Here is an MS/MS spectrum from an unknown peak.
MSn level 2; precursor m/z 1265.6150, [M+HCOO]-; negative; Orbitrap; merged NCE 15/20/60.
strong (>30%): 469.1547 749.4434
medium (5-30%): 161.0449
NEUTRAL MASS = 1220.6190
FRAGMENTS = 469.1547 C18H29O14-; 161.0449 C6H9O5-
FORMULA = C59H96O26
CLASS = Prenol lipids / Terpene glycosides
SMILES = C=C(C)C1CCC2(C(=O)OC3OC(COC4OC(CO)C(OC5OC(C)C(O)C(O)C5O)C(O)C4O)C(O)C(O)C3O)CCC3(C)C(CCC4C5(C)CCC(OC6OCC(O)C(O)C6OC6OC(C)C(O)C(O)C6O)C(C)(CO)C5CCC43C)C12
NAME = Anemoside B4
MAIN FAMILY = Ranunculaceae
